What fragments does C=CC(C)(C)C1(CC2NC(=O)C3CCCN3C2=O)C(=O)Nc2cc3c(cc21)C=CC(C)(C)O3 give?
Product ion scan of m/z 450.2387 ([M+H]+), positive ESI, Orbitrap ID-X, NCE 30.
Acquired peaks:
mz 382.177 y 5
mz 381.169 y 26
mz 364.165 y 3
mz 310.108 y 6
mz 228.103 y 3
mz 215.095 y 6
mz 154.074 y 100
